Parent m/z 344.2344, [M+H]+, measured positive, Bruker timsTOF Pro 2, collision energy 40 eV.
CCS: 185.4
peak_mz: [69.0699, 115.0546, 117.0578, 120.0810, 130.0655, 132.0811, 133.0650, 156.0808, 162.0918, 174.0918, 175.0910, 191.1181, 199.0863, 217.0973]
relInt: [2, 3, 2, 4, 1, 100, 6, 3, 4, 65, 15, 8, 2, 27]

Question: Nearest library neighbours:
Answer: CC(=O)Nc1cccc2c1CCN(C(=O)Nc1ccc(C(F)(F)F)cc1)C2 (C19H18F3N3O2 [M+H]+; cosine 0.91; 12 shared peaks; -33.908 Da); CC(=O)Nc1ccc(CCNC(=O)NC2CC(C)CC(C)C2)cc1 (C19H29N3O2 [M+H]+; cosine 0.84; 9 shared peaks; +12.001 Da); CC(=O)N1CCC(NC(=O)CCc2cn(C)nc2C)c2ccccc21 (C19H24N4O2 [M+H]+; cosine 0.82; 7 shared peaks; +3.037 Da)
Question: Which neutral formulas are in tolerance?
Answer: C14H31F2N3O4 (-3.3 ppm), C20H29N3O2 (+3.3 ppm), C17H33ClF3N (+5.1 ppm), C15H29F4N3O (+7.1 ppm), C17H30F5N (-7.9 ppm); 19 CHNOPSFCl formulas within 10 ppm
Question: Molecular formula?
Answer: C20H29N3O2
Question: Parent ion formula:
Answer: C20H30N3O2+
Question: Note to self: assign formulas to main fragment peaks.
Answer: 217.0973 C12H13N2O2+; 191.1181 C11H15N2O+; 174.0918 C11H12NO+; 133.0650 C9H9O+; 132.0811 C9H10N+
Question: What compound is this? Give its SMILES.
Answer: CC(=O)Nc1cccc2c1CCN(C(=O)NC1CCCCCCC1)C2
